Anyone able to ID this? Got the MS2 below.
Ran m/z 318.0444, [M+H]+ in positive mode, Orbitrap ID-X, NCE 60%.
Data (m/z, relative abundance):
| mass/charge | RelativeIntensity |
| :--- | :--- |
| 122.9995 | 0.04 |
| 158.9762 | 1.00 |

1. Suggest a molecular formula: C17H13Cl2NO
2. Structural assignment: Cc1cc(=O)n(Cc2ccc(Cl)cc2Cl)c2ccccc12
